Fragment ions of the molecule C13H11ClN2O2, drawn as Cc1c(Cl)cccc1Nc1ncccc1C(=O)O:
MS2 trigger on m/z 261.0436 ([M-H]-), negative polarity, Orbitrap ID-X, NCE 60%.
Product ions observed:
MAJOR: 117.045, 181.076, 215.037, 217.053
